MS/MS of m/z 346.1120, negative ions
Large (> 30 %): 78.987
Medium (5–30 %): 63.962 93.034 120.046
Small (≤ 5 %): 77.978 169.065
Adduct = [M-H]-
Formula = C18H21NO4S
Precursor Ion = C18H20NO4S-
Fragments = 169.065 C12H9O-; 120.046 C7H6NO-; 93.034 C6H5O-; 78.987 CH3O2S-; 77.978 CH2O2S-; 63.962 O2S-
Smiles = CC(C)S(=O)(=O)CC(=O)NCc1ccc(Oc2ccccc2)cc1
Name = N-[(4-phenoxyphenyl)methyl]-2-(propane-2-sulfonyl)acetamide
Instrument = Bruker timsTOF Pro 2
Collision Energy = 60 eV
Ccs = 191.5
